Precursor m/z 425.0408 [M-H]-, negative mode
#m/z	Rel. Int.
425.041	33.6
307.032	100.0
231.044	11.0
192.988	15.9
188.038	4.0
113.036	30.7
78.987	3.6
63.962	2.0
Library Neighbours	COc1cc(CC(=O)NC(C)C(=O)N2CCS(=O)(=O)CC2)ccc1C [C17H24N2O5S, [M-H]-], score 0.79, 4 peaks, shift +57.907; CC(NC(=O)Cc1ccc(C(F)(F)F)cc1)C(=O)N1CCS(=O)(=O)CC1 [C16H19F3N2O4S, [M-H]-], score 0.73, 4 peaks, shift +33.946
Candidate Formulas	C18H19ClN2O4S2 (+1.4 ppm), C24H11FN2O3S (+1.5 ppm), C19H14N4O4S2 (+5.7 ppm), C10H20ClFN4O7S2 (+8.2 ppm), C15H14ClF3N2O7 (+9.2 ppm); 325 CHNOPSFCl formulas within 10 ppm
Formula	C18H19ClN2O4S2
Fragments	307.032 C14H12ClN2O2S-, 192.988 C10H6ClS-, 113.036 C4H5N2O2-
Groups	amide, sulfone, benzene ring, thiophene, aryl chloride
Name	3-{[5-(4-chlorophenyl)thiophen-2-yl]formamido}-N-(1,1-dioxo-1lambda6-thiolan-3-yl)propanamide
Smiles	c1(-c2ccc(Cl)cc2)ccc(C(=O)NCCC(=O)NC2CCS(=O)(=O)C2)s1
Instrument	Bruker timsTOF Pro 2
Collision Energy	20/40/60 eV combined
Ccs	202.9
